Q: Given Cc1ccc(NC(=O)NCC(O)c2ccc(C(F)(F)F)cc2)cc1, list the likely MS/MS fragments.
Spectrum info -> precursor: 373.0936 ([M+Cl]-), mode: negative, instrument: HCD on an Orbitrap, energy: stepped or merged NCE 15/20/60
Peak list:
41.998 99
145.026 46
163.966 51
202.047 65
230.042 365
337.116 245
373.092 999
